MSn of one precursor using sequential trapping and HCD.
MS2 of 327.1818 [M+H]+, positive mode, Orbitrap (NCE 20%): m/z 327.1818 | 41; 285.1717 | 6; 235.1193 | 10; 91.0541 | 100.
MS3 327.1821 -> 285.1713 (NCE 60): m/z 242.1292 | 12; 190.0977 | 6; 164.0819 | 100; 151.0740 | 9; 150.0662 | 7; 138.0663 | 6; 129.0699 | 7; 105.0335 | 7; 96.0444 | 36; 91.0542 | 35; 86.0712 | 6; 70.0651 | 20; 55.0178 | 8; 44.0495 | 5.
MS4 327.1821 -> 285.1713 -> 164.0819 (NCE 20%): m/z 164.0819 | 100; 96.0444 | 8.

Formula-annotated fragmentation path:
C18H23N4O2+ -(C2H2O)-> C16H21N4O+ -(C8H11N)-> C8H10N3O+
So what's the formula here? C18H22N4O2. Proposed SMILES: CC(=O)N1CCN(c2nc(C)cc(OCc3ccccc3)n2)CC1.
